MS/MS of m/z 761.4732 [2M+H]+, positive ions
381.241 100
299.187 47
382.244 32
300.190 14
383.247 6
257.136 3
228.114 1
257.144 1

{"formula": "C21H28N6O", "smiles": "c1(C)nccn1CC(C)CNC(=O)c1cc(C)nc2c1nc1n2CCCCC1", "instrument": "Bruker timsTOF Pro 2", "collision_energy": "stepped 20/40/60 eV", "ccs": "274.1"}
